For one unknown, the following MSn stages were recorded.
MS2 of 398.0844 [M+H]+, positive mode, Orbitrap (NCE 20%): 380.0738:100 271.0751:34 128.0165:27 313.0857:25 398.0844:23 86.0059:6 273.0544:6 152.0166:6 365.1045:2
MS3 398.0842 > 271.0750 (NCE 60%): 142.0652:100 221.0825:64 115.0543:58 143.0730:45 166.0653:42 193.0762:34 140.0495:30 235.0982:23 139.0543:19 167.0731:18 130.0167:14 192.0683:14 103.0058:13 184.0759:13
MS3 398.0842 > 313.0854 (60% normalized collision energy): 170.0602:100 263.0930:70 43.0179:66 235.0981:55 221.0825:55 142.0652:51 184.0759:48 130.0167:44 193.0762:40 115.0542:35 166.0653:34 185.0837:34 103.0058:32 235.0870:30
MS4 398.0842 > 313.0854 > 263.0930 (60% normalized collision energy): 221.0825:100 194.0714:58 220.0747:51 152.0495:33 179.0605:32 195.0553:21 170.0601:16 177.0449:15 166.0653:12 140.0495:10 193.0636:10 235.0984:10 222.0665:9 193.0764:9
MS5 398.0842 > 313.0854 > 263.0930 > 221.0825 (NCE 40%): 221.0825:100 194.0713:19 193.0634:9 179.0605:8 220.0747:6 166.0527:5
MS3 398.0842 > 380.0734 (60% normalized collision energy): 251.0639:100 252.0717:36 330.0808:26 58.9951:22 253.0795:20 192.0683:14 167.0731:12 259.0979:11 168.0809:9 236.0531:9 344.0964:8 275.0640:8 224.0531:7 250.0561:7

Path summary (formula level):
C19H17ClN5OS+ -(C5H5NOS)-> C14H12ClN4+
C19H17ClN5OS+ -(C3H3NS)-> C16H14ClN4O+ -(CH3Cl)-> C15H11N4O+ -(C2H2O)-> C13H9N4+
C19H17ClN5OS+ -(H2O)-> C19H15ClN5S+
Question: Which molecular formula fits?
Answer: C19H16ClN5OS
Question: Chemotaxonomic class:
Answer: Organonitrogen compounds / Amines
Question: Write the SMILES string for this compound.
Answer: CC(O)(C#Cc1ccc2c(c1)N(c1nc(N)ncc1Cl)CC2)c1nccs1
